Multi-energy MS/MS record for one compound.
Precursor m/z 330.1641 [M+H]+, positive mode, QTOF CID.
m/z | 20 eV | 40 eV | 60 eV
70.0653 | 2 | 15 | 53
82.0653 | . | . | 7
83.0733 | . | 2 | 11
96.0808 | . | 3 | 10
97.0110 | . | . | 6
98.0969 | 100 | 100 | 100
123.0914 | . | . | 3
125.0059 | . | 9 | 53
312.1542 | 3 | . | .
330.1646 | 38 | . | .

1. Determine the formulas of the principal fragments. 125.0059 C6H5OS+, 98.0969 C6H12N+, 83.0733 C5H9N+, 70.0653 C4H8N+
2. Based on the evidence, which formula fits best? C18H23N3OS
3. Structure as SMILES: Cc1ccc(C(=O)Nc2ccccc2NC2CCN(C)CC2)s1
